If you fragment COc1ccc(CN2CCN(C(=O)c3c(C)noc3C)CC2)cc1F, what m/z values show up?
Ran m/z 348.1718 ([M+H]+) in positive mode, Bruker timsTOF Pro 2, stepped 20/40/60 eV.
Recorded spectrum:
W (<5%): 96.0377, 105.0339. M (5-30%): 77.0389. S (>30%): 139.0560.
CCS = 189.1
